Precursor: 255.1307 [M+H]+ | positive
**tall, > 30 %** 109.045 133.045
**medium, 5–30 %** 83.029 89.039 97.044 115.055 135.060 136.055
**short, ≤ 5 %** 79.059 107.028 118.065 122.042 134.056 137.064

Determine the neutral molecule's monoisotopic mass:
254.1231
What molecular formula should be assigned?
C13H16F2N2O
In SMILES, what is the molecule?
O=C(NCCCF)NC1CC1c1cccc(F)c1
State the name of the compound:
1-[(1R,2S)-2-(3-fluorophenyl)cyclopropyl]-3-(3-fluoropropyl)urea
MS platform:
Bruker timsTOF Pro 2
CE:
60 eV
CCS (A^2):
231.6
